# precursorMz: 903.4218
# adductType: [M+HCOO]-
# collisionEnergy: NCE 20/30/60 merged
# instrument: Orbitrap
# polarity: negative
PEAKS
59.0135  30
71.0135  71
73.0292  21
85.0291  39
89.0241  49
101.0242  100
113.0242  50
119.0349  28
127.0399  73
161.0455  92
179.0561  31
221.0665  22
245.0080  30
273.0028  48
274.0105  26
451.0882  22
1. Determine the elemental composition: C42H66O18
2. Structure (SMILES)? COC1CC(OC2CCC3(C)C(CCC4C3CCC3(C)C(C5=CC(=O)OC5)C(O)CC43O)C2)OC(C)C1OC1OC(COC2OC(CO)C(O)C(O)C2O)C(O)C(O)C1O
